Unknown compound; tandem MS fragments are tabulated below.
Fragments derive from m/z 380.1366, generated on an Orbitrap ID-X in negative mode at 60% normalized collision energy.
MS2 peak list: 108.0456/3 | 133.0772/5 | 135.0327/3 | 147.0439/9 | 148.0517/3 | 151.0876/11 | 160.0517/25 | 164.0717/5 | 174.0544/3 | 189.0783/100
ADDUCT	[M-H]-
FORMULA	C19H19N5O4
SMILES	CCOC(=O)c1ccc(NC(=O)N2CCc3nc4cc[nH]n4c(=O)c3C2)cc1
